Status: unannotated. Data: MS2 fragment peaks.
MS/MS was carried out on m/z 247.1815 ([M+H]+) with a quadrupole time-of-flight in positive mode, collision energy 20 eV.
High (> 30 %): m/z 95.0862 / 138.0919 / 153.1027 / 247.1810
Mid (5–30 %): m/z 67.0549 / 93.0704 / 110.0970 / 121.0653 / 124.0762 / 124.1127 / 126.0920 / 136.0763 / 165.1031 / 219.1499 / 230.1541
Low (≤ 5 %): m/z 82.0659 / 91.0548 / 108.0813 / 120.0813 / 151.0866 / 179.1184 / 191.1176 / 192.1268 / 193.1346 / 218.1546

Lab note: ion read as [M+H]+, so M = 247.1815 - 1.0073 = 246.1742 Da.
Even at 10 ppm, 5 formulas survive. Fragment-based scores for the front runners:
C12H23FN2O2 -0.5 ppm, 29%
C13H27O2P -2.6 ppm, 19%
C15H22N2O +4.1 ppm, 99%
C12H26N2OS -9.6 ppm, 29%
We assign C15H22N2O, which fits the MS/MS peaks best (+4.1 ppm; RDBE = 6).
Given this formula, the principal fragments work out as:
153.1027 C8H13N2O+, loss of C7H10
138.0919 C8H12NO+, loss of C7H11N
124.1127 C8H14N+, loss of C7H9NO
110.0970 C7H12N+, loss of C8H11NO
95.0862 C7H11+, loss of C8H12N2O
93.0704 C7H9+, loss of C8H14N2O
67.0549 C5H7+, loss of C10H16N2O
The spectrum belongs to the C15H22N2O compound CC(NCc1noc2c1CCCC2)C1CC12CC2.
